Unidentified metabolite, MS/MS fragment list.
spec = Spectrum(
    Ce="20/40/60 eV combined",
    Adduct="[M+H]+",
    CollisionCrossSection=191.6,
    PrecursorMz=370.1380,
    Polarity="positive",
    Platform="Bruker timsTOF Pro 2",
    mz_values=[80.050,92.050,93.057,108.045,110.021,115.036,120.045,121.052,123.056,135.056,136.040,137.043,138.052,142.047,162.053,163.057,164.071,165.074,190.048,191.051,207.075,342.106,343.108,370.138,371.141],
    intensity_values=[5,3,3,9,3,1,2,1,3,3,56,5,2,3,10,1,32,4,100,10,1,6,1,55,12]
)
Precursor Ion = C17H19F3N3O3+
Formula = C17H18F3N3O3
Groups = amide; pyridine; trifluoromethyl
Smiles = CCOc1nc(C)ccc1C(=O)NCc1ccc(OCC(F)(F)F)nc1
Name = 2-ethoxy-6-methyl-N-{[6-(2,2,2-trifluoroethoxy)pyridin-3-yl]methyl}pyridine-3-carboxamide
